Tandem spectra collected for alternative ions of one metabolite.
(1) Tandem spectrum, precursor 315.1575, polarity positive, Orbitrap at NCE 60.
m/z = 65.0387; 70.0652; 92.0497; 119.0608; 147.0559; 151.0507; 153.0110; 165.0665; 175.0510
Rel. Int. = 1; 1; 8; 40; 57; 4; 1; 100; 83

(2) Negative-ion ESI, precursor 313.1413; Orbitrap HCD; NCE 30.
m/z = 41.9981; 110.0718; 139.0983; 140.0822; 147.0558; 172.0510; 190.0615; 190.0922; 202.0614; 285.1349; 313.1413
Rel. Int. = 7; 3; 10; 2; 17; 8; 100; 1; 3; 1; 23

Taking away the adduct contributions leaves 314.1502 from 315.1575 as [M+H]+; 314.1486 from 313.1413 as [M-H]-.
Formula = C15H18N6O2
Fragments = from the [M+H]+ precursor, 175.0510 C9H7N2O2+; 147.0559 C8H7N2O+; 119.0608 C7H7N2+
Smiles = CC(C)c1n[nH]c(CNC(=O)c2ccc3[nH]c(=O)n(C)c3c2)n1
